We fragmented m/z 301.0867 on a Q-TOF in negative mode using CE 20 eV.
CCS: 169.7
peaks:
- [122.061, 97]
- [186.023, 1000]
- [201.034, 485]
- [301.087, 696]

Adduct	[M-H]-
Formula	C12H18N2O5S
Fragments	201.034 C7H9N2O3S-; 186.023 C7H8NO3S-; 122.061 C7H8NO-
Groups	carboxylic acid, sulfonamide, pyridine
Smiles	CCOc1ccc(S(=O)(=O)NC(C(=O)O)C(C)C)cn1
Name	(2S)-2-(6-ethoxypyridine-3-sulfonamido)-3-methylbutanoic acid
